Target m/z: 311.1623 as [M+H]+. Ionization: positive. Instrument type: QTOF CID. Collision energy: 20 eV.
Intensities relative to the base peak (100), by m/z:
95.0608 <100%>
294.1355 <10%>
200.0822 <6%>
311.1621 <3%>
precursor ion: C16H19N6O+
formula: C16H18N6O
groups: amide, aniline nitrogen, benzene ring, pyrazole
smiles: Cc1cnn(-c2ccc(C(N)=O)cc2NCc2ccnn2C)c1
